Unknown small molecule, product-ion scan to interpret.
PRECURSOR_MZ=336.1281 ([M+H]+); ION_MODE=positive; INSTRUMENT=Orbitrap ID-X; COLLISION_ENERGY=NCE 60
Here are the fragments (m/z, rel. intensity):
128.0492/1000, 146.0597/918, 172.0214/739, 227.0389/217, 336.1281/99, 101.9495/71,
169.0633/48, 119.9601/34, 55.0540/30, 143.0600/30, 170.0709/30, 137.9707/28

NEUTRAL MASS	335.1205
PRECURSOR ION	C18H18N5S+
FRAGMENTS	128.0492 C9H6N+; 55.0540 C4H7+
FORMULA	C18H17N5S
RDBE	13
GROUPS	benzene ring, pyridine
SMILES	C1CCCC(c2nnc3sc(-c4ccc5ccccc5n4)nn23)C1
